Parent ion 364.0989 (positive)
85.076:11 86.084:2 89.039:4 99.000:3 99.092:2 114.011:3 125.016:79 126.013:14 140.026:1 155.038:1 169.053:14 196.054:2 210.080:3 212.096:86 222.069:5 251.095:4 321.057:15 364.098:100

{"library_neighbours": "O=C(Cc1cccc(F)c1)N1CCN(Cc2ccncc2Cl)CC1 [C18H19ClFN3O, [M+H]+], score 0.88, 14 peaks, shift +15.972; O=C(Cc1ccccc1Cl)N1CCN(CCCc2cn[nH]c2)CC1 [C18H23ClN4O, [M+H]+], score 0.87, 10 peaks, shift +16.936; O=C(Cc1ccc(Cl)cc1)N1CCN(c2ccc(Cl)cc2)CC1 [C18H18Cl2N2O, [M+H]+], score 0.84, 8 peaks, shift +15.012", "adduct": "[M+H]+", "candidate_formulas": "C18H19Cl2N3O (+3.0 ppm), C15H23Cl2N3OS (-6.2 ppm), C19H14ClN5O (+8.1 ppm), C11H18FN7O2S2 (-8.6 ppm); 110 CHNOPSFCl formulas within 10 ppm", "formula": "C18H19Cl2N3O", "diagnostic_ions": "125.016 = chlorobenzyl", "smiles": "c1cncc(Cl)c1CN1CCN(C(=O)Cc2ccccc2Cl)CC1", "name": "2-(2-chlorophenyl)-1-{4-[(3-chloropyridin-4-yl)methyl]piperazin-1-yl}ethan-1-one", "instrument": "Bruker timsTOF Pro 2", "collision_energy": "20/40/60 eV combined", "ccs": "182.6"}
